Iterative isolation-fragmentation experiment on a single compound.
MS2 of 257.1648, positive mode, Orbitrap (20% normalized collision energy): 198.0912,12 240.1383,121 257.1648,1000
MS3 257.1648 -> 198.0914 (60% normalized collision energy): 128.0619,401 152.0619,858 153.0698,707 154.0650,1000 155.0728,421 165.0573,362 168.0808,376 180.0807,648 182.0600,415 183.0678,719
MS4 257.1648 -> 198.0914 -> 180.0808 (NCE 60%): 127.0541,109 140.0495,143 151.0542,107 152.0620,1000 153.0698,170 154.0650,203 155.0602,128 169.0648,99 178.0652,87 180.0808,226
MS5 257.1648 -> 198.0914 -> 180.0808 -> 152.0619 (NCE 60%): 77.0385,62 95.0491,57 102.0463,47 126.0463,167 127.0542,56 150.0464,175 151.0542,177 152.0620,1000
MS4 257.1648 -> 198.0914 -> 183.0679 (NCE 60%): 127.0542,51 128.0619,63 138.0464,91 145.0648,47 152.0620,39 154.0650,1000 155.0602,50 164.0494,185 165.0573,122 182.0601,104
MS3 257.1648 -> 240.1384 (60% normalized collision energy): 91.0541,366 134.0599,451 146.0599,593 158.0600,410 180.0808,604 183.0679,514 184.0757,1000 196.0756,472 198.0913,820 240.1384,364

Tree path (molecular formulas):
C16H21N2O+ -(C3H9N)-> C13H12NO+ -(H2O)-> C13H10N+ -(CH2N)-> C12H8+
C16H21N2O+ -(C3H9N)-> C13H12NO+ -(CH3)-> C12H9NO+
C16H21N2O+ -(H3N)-> C16H18NO+
{"adduct": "[M+H]+", "formula": "C16H20N2O", "class": "Organoheterocyclic compounds > Phenanthrolines", "np_class": "Alkaloids > Pseudoalkaloids", "name": "huperzine b", "smiles": "CC1=CC2Cc3[nH]c(=O)ccc3C3(C1)NCCCC23", "main_family": "Lycopodiaceae"}
